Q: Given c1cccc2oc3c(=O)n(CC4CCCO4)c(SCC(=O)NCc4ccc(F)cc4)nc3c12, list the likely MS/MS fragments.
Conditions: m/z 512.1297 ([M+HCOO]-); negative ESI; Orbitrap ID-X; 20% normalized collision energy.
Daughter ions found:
[44.998, 9], [112.986, 7], [285.088, 100], [301.065, 4] <C15H13N2O3S->, [392.142, 8], [466.124, 11] <C24H21FN3O4S->
